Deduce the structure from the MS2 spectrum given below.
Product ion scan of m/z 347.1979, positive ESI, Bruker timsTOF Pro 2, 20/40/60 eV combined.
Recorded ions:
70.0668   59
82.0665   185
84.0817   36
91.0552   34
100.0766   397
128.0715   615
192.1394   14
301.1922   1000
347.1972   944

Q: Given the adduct [M+H]+, what is the neutral mass? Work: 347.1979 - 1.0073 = 346.1906 Da.
Candidates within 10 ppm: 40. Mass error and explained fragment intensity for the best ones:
C16H27FN2O5 +0.6 ppm, 100%
C12H26N8O2S +2.0 ppm, 100%
C17H23FN6O -3.2 ppm, 100%
C19H26N2O4 +3.9 ppm, 100%
C14H27ClN6O2 +6.4 ppm, 100%
Equal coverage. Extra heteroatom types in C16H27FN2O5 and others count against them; C19H26N2O4 stands (+3.9 ppm, RDBE 8).
Consistent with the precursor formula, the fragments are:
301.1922 C18H25N2O2+, loss of formic acid (or H2O + CO) (CH2O2)
128.0715 C6H10NO2+, loss of C13H17NO2
100.0766 C5H10NO+, loss of C14H17NO3
91.0552 C7H7+, loss of C12H20N2O4
84.0817 C5H10N+, loss of C14H17NO4
82.0665 C5H8N+, loss of C14H19NO4
70.0668 C4H8N+, loss of C15H19NO4; pyrrolinium (proline/pyrrolidine immonium)
What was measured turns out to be c1ccccc1C1(CNC(=O)CN2CCCC2C(=O)O)CCOCC1, i.e. C19H26N2O4.
